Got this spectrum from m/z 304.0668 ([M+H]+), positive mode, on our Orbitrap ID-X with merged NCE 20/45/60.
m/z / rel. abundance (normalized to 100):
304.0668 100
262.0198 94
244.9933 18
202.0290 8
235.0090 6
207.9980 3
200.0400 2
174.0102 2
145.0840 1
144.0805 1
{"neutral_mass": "303.0597", "fragments": "262.0198 C12H9ClN3S+; 244.9933 C12H6ClN2S+", "neutral_losses": "C3H6 (propene) to 262.0198", "formula": "C15H14ClN3S", "groups": "aniline nitrogen; benzene ring; thiophene; pyrimidine; aryl chloride", "smiles": "CC(C)Nc1ncnc2cc(-c3ccc(Cl)cc3)sc12"}
